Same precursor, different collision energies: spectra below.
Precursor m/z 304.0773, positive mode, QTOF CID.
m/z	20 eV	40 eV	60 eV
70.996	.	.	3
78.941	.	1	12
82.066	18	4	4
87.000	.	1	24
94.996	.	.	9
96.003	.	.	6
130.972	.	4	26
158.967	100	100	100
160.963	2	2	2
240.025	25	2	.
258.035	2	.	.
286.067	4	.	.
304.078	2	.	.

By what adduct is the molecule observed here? [M+H]+. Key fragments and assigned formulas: 240.025 C11H11ClNOS+; 158.967 C6H4ClOS+; 130.972 C5H4ClS+; 82.066 C5H8N+. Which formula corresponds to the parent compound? C13H18ClNO3S. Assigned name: 3-chloro-N-[(3-ethoxy-1-hydroxycyclobutyl)methyl]-4-methylthiophene-2-carboxamide. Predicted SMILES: C1(O)(CNC(=O)c2scc(C)c2Cl)CC(OCC)C1.
